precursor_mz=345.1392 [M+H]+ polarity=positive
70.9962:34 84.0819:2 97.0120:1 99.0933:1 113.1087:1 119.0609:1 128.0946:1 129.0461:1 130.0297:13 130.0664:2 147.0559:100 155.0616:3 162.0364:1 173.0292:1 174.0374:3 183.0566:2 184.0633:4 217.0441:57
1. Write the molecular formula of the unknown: C17H20N4O2S
2. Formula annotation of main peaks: 217.0441 C11H9N2OS+
3. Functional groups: amide; lactam; tertiary amine; benzene ring; thiazole
4. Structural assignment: CC1C(=O)NCCCN1Cc1csc(-c2ccc(C(N)=O)cc2)n1
5. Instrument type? Bruker timsTOF Pro 2
6. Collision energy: 60 eV
7. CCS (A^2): 183.5
